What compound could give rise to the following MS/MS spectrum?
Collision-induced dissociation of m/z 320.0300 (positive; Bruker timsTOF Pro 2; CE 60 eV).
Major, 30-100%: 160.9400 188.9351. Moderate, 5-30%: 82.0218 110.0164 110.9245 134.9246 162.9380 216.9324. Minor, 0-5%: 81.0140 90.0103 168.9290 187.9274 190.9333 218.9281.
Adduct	[M+H]+
Neutral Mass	319.0219
Fragments	216.9324 C7H3BrFO2+, 188.9351 C6H3BrFO+, 160.9400 C5H3BrF+
Formula	C12H15BrFNO3
Smiles	CCOc1ccc(Br)c(C(=O)NC(C)CO)c1F
